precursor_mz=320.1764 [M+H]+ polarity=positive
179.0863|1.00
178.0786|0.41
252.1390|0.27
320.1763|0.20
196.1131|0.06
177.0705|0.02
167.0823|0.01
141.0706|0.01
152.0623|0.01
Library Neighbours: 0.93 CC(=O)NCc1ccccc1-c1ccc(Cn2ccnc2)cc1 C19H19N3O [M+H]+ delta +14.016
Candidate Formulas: C20H21N3O (+2.1 ppm), C13H18FN9 (+6.9 ppm), C13H26N3O4P (+9.5 ppm); 23 CHNOPSFCl formulas within 10 ppm
Formula: C20H21N3O
Precursor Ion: C20H22N3O+
Fragments: 252.1390 C17H18NO+; 196.1131 C14H14N+; 179.0863 C14H11+; 178.0786 C14H10+
Smiles: CCC(=O)NCc1ccccc1-c1ccc(Cn2ccnc2)cc1
Instrument: Bruker timsTOF Pro 2
Collision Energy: 20/40/60 eV combined
Ccs: 174.0
